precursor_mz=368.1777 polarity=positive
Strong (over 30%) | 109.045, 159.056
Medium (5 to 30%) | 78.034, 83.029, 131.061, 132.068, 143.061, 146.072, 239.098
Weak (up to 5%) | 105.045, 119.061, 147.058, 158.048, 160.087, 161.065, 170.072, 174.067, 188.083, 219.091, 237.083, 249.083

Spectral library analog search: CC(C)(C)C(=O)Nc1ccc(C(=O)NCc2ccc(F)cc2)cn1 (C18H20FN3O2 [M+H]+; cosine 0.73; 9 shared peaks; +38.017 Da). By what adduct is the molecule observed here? [M+H]+. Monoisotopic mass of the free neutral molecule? 367.1696. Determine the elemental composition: C21H22FN3O2. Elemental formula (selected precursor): C21H23FN3O2+. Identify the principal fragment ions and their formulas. 132.068 C8H8N2+; 131.061 C8H7N2+; 109.045 C7H6F+. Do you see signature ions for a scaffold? 109.045 = fluorobenzyl. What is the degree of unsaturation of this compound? 12. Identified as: 2-({[(3-fluorophenyl)methyl][(oxolan-2-yl)methyl]amino}methyl)-4H-pyrido[1,2-a]pyrimidin-4-one. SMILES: c1c(CN(Cc2cccc(F)c2)CC2CCCO2)nc2ccccn2c1=O. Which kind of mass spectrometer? Bruker timsTOF Pro 2. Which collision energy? 60 eV. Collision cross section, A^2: 180.0.
